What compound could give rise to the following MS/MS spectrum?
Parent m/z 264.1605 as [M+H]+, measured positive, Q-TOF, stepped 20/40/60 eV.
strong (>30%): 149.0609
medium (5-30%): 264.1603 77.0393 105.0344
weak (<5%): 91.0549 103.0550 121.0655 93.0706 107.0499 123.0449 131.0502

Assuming [M+H]+, subtracting the adduct gives 264.1605 - 1.0073 = 263.1532 Da for the neutral.
Of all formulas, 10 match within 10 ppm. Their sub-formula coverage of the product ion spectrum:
C8H21N7OS +1.5 ppm, 2%
C15H21NO3 +4.1 ppm, 100%
C13H18FN5 -5.3 ppm, 14%
C10H22ClN5O +7.4 ppm, 77%
C8H18FN7O2 +10.0 ppm, 80%
The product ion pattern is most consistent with C15H21NO3 (mass error +4.1 ppm, RDBE 6).
Proposed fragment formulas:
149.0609 C9H9O2+, loss of C6H13NO
105.0344 C7H5O+, loss of C8H17NO2
103.0550 C8H7+, loss of C7H15NO3
91.0549 C7H7+, loss of C8H15NO3; benzyl/tropylium
77.0393 C6H5+, loss of C9H17NO3; phenyl
Fragment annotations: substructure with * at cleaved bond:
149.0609 *Cc1cccc2c1OCCO2
The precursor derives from 4-{[(2,3-dihydro-1,4-benzodioxin-5-yl)methyl]amino}cyclohexan-1-ol (C15H21NO3), SMILES OC1CCC(NCc2cccc3c2OCCO3)CC1.
Can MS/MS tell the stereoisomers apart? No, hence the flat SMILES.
